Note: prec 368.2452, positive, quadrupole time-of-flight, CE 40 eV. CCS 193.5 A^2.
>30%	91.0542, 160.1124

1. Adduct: [M+H]+
2. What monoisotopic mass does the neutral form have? 367.2372
3. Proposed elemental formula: C21H29N5O
4. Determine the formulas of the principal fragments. 160.1124 C11H14N+, 91.0542 C7H7+
5. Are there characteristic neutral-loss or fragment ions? 91.0542 = benzyl/tropylium
6. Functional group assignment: amide; tertiary amine; benzene ring; piperidine; pyrrolidine
7. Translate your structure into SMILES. CCc1nc(C2CCN(C(=O)C3CCCN3Cc3ccccc3)CC2)n[nH]1
